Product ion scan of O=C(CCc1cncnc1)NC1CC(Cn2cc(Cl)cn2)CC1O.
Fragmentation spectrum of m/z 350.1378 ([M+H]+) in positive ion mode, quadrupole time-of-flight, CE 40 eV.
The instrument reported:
major (> 30 %) at m/z 96.081,79.055,77.040.
moderate (5–30 %) at m/z 152.083,103.006,114.092,107.061,135.056.
minor (≤ 5 %) at m/z 80.050,115.006,81.058.
